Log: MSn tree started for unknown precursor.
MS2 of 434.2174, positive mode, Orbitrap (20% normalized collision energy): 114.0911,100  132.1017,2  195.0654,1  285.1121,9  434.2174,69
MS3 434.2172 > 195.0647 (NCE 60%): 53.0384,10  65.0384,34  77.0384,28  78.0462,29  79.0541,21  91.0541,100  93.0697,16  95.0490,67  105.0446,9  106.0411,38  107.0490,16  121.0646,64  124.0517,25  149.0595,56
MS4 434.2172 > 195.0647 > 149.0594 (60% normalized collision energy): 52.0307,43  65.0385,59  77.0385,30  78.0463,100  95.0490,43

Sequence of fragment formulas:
C23H32NO7+ -(C13H21NO3)-> C10H11O4+ -(CH2O2)-> C9H9O2+
ADDUCT: [M+H]+
FORMULA: C23H31NO7
CLASS: Isobenzofuranones
SMILES: COc1c(C)c2c(c(O)c1CC=C(C)CCC(=O)OCCN1CCOCC1)C(=O)OC2
NAME: mycophenolate mofetil
